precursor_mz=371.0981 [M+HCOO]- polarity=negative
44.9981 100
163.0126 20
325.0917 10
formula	C14H13F3N4O2
fragments	325.0917 C14H12F3N4O2-, 163.0126 C5H2F3N2O-
groups	amide; pyridine; trifluoromethyl
smiles	O=C(Cc1cccnc1)NCCn1nc(C(F)(F)F)ccc1=O
instrument	Orbitrap ID-X
collision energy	NCE 15
